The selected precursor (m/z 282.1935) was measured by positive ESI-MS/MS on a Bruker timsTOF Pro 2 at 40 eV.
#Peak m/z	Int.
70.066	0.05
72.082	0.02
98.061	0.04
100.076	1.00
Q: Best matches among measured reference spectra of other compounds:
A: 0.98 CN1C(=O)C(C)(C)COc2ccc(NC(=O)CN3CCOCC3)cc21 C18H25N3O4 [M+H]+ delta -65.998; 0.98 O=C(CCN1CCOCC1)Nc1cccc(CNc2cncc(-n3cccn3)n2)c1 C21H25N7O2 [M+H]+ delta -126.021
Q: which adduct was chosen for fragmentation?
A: [M+H]+
Q: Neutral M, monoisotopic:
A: 281.1852
Q: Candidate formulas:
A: C10H24FN5O3 (-0.3 ppm), C11H28N3O3P (-2.2 ppm), C13H23N5O2 (+3.7 ppm), C10H27N5O2S (-8.3 ppm); 8 CHNOPSFCl formulas within 10 ppm
Q: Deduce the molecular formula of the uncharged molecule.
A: C13H23N5O2
Q: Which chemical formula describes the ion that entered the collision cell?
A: C13H24N5O2+
Q: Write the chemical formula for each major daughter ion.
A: 100.076 C5H10NO+; 98.061 C5H8NO+; 70.066 C4H8N+
Q: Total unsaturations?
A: 5
Q: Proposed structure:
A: COC1CCCC1C1COCCN1Cc1nnnn1C
